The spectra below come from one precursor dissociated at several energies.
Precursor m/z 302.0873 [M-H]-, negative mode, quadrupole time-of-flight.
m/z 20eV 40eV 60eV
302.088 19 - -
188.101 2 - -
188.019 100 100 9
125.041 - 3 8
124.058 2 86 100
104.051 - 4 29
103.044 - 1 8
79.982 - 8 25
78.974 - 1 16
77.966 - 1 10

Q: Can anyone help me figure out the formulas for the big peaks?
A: 188.019 C7H7FNO2S-; 79.982 H2NO2S-; 78.974 HNO2S-
Q: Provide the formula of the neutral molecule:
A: C13H18FNO4S
Q: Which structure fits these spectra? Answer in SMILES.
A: Cc1cc(F)cc(S(=O)(=O)NCC(C(=O)O)C(C)C)c1
Q: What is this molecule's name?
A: 2-[(3-fluoro-5-methylbenzenesulfonamido)methyl]-3-methylbutanoic acid
